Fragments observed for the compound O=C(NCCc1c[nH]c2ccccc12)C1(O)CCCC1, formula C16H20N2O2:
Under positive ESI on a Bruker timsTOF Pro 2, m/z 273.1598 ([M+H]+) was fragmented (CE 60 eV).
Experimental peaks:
strong (>30%): 144.0814 [C10H10N+] 143.0738 [C10H9N+] 127.0554 [C10H7+] 117.0705 117.0581 [C8H7N+] 115.0553 [C9H7+] 91.0553
medium (5-30%): 142.0658 [C10H8N+] 130.0660 [C9H8N+] 128.0508 [C9H6N+] 116.0501 [C8H6N+] 103.0549 89.0399
weak (<5%): 167.0735 128.0634 [C10H8+] 77.0396 [C6H5+]
